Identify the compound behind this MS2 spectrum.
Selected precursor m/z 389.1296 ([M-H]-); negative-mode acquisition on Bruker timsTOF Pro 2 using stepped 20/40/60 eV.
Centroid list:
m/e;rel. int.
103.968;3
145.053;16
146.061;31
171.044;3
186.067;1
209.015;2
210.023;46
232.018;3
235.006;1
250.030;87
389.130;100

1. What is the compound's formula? C18H22N4O4S
2. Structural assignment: o1c(CC2CCCCC2)nnc1NS(=O)(=O)c1ccc2c(c1)CC(=O)N2C
